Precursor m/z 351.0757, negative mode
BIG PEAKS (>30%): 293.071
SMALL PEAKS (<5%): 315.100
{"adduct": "[M-H]-", "formula": "C16H17ClN2O5", "smiles": "Cc1noc(C)c1C(C)C(=O)Nc1ccc(OCC(=O)O)c(Cl)c1", "instrument": "Bruker timsTOF Pro 2", "collision_energy": "20 eV", "ccs": "179.8"}
